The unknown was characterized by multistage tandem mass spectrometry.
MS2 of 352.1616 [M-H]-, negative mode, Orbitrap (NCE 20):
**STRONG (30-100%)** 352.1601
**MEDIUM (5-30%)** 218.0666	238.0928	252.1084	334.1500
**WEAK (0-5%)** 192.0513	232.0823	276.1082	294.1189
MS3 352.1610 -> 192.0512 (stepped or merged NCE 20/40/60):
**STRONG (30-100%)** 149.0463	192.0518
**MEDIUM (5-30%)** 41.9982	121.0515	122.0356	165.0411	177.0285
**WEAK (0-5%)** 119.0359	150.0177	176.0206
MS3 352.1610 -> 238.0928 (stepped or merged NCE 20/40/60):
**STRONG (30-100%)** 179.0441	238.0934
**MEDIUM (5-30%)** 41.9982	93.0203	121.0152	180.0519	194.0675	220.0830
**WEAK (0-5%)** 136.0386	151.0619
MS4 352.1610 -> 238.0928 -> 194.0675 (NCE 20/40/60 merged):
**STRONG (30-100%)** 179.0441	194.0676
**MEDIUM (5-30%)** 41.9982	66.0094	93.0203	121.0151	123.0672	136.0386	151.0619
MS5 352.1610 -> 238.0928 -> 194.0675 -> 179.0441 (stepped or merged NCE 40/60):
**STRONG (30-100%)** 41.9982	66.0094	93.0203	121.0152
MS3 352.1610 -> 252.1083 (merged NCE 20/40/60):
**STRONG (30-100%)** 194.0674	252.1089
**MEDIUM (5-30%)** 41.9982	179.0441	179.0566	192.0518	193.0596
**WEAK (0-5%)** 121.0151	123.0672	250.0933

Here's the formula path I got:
C15H22N5O5- -(C8H16O3)-> C7H6N5O2-
C15H22N5O5- -(C6H10O2)-> C9H12N5O3- -(C2H4O)-> C7H8N5O2- -(CH3)-> C6H5N5O2-
C15H22N5O5- -(C5H8O2)-> C10H14N5O3-
{"formula": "C15H23N5O5", "name": "7-(3-(allyloxy)-2-hydroxypropyl)-8-((2-hydroxypropyl)amino)-3-methyl-1H-purine-2,6(3H,7H)-dione", "smiles": "c12c(=O)[nH]c(=O)n(C)c1nc(NCC(C)O)n2CC(O)COCC=C"}
